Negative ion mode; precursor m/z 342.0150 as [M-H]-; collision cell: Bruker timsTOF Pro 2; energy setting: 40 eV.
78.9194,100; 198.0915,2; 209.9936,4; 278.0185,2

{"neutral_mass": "343.0219", "formula": "C14H15BrFNO3", "fragments": "78.9194 Br-", "name": "1-{[3-(4-bromo-2-fluorophenyl)propyl]carbamoyl}cyclopropane-1-carboxylic acid", "smiles": "O=C(O)C1(C(=O)NCCCc2ccc(Br)cc2F)CC1"}
